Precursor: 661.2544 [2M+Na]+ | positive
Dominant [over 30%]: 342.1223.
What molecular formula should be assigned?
C19H17N3O2
MS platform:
Bruker timsTOF Pro 2
Collision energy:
40 eV
CCS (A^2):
256.1
